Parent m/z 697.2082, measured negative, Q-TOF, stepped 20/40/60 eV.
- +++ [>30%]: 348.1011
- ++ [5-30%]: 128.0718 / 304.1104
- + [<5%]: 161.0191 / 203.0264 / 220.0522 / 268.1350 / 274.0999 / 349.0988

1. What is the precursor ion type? [2M-H]-
2. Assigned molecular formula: C18H20ClNO4
3. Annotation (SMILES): O=C(O)CN(C(=O)C1C2Cc3c(Cl)cccc3C21)C1CCOCC1
